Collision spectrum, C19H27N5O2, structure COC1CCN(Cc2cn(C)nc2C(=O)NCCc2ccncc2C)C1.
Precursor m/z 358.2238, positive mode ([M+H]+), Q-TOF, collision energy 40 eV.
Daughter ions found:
{"mass_to_charge": [358.2238,257.1403,240.1137,239.1513,228.1139,222.1247,213.0906,200.1186,150.0670,138.0669,123.0557,120.0815,107.0735],
 "h": [0.02,0.63,0.03,0.05,0.71,0.03,0.09,0.03,0.20,0.29,1.00,0.45,0.05],
 "label": ["C19H28N5O2+","C14H17N4O+","C14H14N3O+","C11H19N4O2+","C13H14N3O+","C11H16N3O2+","","","C7H8N3O+","C6H8N3O+","C6H7N2O+","C8H10N+","C7H9N+"]}
